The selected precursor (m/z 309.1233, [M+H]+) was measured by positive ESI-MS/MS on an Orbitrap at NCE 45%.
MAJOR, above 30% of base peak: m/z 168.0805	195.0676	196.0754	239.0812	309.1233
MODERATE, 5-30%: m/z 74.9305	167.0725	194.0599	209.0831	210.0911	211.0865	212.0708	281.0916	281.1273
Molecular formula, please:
C18H16N2O3
Identify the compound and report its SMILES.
c12ccccc1c(C(=O)NC1CCOC1)cc(-c1ccco1)n2
